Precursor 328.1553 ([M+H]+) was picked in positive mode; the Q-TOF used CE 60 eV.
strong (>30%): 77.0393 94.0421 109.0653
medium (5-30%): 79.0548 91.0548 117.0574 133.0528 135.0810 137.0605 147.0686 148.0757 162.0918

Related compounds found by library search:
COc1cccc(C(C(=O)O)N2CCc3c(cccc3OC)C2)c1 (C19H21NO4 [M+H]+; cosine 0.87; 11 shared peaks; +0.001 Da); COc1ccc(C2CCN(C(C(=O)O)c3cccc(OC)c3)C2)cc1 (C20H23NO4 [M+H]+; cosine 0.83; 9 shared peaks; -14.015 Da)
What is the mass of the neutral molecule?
327.1471
Which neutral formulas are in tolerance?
C12H18F5N5 (-0.7 ppm), C19H21NO4 (+3.0 ppm), C14H22ClN5O2 (+5.6 ppm), C14H21F4NO3 (+6.9 ppm); 38 CHNOPSFCl formulas within 10 ppm
Formula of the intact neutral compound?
C19H21NO4
Please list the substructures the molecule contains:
carboxylic acid, methoxy, tertiary amine, benzene ring
SMILES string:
COc1cccc(C(C(=O)O)N2CCc3cc(OC)ccc3C2)c1
